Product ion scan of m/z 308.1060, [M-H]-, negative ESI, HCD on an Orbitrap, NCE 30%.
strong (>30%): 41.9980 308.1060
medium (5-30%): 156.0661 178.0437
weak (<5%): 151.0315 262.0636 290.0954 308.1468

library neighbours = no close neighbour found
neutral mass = 309.1132
candidate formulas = C16H20ClNO3 (+0.3 ppm), C15H20NO4P (+0.9 ppm), C14H22ClF2NS (+1.0 ppm), C11H21Cl2N5O (+3.1 ppm), C11H20ClF4NO2 (+4.6 ppm); 20 CHNOPSFCl formulas within 5 ppm
formula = C16H20ClNO3
fragments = 262.0636 C14H13ClNO2-, 156.0661 C7H10NO3-, 41.9980 CNO-
smiles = O=C(NCC1(O)CCOCC1)C1(c2ccc(Cl)cc2)CC1
